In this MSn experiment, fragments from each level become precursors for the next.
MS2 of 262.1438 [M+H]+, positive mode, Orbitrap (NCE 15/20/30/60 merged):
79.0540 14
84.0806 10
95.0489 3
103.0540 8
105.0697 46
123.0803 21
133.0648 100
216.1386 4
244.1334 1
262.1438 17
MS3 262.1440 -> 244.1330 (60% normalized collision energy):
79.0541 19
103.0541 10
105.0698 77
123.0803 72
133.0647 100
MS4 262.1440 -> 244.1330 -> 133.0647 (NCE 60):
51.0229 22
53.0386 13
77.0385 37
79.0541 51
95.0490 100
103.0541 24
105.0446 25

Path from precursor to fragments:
C15H20NO3+ -(H2O)-> C15H18NO2+ -(C6H9NO)-> C9H9O+
Question: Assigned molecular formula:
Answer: C15H19NO3
Question: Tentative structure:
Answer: Cc1cc(C)cc(C(=O)N2CCCCC2C(=O)O)c1
Question: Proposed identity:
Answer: 1-(3,5-DIMETHYLBENZOYL)PIPERIDINE-2-CARBOXYLIC ACID
